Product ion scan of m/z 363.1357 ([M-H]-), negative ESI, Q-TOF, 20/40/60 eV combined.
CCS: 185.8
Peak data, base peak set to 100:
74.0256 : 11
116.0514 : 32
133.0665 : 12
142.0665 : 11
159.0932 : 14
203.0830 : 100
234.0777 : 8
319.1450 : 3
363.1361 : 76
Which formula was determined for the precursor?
C21H19N2O4-
Interpreted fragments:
203.0830 C11H11N2O2-; 159.0932 C10H11N2-; 133.0665 C9H9O-; 116.0514 C8H6N-; 74.0256 C2H4NO2-
Determine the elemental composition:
C21H20N2O4
Rings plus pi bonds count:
13
Propose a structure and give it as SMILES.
O=C(O)C(Cc1c[nH]c2ccccc12)NC(=O)C1CCOc2ccccc21
